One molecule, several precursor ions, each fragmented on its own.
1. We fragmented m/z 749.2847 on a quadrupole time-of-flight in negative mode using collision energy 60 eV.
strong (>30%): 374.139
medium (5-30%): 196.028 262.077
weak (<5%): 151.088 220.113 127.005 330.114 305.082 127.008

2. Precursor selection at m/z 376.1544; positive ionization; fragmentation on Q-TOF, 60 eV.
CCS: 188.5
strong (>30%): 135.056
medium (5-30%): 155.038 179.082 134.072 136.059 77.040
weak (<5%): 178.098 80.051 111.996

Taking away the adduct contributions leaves 375.1460 from 749.2847 as [2M-H]-, 375.1471 from 376.1544 as [M+H]+.
Formula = C18H22ClN5O2
Fragments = from the [2M-H]- precursor, 374.139 C18H21ClN5O2-; 196.028 C8H7ClN3O-; 151.088 C8H11N2O-
Smiles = C1CN(C(=O)c2n[nH]c3c2CC(C)OC3C)CCN1c1ccc(Cl)cn1
